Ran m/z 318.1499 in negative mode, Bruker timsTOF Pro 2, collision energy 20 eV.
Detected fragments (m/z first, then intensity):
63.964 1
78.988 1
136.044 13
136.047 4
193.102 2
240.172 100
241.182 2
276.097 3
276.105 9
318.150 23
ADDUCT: [M-H]-
NEUTRAL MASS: 319.1566
FORMULA: C13H25N3O4S
PRECURSOR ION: C13H24N3O4S-
FRAGMENTS: 276.105 C10H18N3O4S-; 240.172 C12H22N3O2-; 136.044 C4H10NO2S-
GROUPS: amide, lactam, sulfonamide
SMILES: CC(C)N(CCCNC(=O)C1CCC(=O)NC1)S(C)(=O)=O
NAME: 6-oxo-N-{3-[N-(propan-2-yl)methanesulfonamido]propyl}piperidine-3-carboxamide
